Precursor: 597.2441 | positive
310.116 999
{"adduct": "[2M+Na]+", "formula": "C15H17N3O3", "instrument": "Bruker timsTOF Pro 2", "collision_energy": "40 eV", "ccs": "236.7"}
